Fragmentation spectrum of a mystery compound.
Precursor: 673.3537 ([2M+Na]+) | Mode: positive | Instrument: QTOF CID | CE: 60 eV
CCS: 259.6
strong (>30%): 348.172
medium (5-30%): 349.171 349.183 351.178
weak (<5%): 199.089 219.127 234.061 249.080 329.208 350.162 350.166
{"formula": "C16H27N3O2S", "smiles": "CCN1CCN(C(=O)C2CSCN2C(=O)C2CCCC2)CC1", "name": "1-(3-cyclopentanecarbonyl-1,3-thiazolidine-4-carbonyl)-4-ethylpiperazine"}
